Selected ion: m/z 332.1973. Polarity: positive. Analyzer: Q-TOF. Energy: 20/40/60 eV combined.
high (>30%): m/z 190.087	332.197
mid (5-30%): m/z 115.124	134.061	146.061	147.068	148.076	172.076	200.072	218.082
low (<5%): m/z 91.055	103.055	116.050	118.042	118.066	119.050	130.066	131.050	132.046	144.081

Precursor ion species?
[M+H]+
Write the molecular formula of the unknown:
C18H25N3O3
Proposed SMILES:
CN1CCCN(C(=O)C(C)(O)CN2Cc3ccccc3C2=O)CC1
Compound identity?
2-[2-hydroxy-2-methyl-3-(4-methyl-1,4-diazepan-1-yl)-3-oxopropyl]-2,3-dihydro-1H-isoindol-1-one
